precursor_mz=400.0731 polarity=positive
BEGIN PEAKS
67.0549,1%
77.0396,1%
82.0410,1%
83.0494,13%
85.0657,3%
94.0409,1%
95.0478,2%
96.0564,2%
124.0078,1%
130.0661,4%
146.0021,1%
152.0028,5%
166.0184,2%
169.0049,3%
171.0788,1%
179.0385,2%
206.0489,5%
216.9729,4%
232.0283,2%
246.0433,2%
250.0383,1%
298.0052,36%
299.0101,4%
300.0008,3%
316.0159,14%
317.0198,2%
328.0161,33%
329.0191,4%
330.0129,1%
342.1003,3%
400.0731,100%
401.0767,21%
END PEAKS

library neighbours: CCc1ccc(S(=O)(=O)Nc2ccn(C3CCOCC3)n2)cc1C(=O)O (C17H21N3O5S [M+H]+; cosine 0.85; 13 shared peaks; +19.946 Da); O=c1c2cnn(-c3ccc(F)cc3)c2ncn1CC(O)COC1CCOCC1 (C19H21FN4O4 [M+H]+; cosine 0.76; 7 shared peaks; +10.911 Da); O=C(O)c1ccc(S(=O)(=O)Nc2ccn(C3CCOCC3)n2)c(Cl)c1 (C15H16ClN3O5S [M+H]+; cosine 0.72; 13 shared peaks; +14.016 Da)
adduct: [M+H]+
formula: C16H18ClN3O5S
fragments: 328.0161 C12H11ClN3O4S+, 316.0159 C11H11ClN3O4S+, 298.0052 C11H9ClN3O3S+, 216.9729 C8H6ClO3S+, 83.0494 C5H7O+
rdbe: 9
smiles: Cc1c(Cl)cc(S(=O)(=O)Nc2ccn(C3CCOCC3)n2)cc1C(=O)O
name: 3-chloro-2-methyl-5-{[1-(oxan-4-yl)-1H-pyrazol-3-yl]sulfamoyl}benzoic acid
instrument: Bruker timsTOF Pro 2
collision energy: 20/40/60 eV combined
ccs: 188.2
